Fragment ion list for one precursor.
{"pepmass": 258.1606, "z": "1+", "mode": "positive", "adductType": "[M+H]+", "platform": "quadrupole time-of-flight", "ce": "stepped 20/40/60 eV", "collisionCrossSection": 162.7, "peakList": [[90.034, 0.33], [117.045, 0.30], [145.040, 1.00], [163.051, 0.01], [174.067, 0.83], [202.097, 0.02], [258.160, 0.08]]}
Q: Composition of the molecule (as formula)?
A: C15H19N3O
Q: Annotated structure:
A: CC1(C)CN(C(=O)c2nc3ccccc3[nH]2)C1(C)C
